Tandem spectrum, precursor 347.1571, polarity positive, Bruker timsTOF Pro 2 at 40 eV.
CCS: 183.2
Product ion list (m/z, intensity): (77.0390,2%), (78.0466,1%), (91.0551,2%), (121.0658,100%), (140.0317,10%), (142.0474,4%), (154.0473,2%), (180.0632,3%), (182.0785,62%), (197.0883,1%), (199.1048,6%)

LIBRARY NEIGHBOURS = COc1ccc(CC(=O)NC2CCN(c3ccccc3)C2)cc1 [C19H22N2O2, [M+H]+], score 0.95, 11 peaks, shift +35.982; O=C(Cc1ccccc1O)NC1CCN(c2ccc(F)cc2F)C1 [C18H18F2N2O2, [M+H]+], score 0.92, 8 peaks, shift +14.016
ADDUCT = [M+H]+
NEUTRAL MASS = 346.1493
FORMULA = C19H20F2N2O2
DIAGNOSTIC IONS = 77.0390 = phenyl
SMILES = COc1ccc(CC(=O)NC2CCN(c3ccc(F)cc3F)C2)cc1
